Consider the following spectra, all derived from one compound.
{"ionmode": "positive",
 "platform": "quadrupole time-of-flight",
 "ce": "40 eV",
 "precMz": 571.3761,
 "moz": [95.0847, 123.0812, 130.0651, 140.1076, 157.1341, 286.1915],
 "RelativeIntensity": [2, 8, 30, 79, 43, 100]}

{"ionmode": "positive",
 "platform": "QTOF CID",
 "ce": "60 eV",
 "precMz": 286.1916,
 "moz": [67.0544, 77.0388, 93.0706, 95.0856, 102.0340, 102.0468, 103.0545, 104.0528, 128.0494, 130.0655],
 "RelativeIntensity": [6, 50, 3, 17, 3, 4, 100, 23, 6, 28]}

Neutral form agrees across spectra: 285.1844 from 571.3761 as [2M+H]+; 285.1843 from 286.1916 as [M+H]+.
Q: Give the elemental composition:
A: C17H23N3O
Q: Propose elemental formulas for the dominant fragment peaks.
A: from the [M+H]+ precursor, 130.0655 C9H8N+, 128.0494 C9H6N+, 103.0545 C8H7+, 95.0856 C7H11+, 77.0388 C6H5+
Q: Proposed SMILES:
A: CC(NCC1CCC(C(N)=O)CC1)c1cccc(C#N)c1
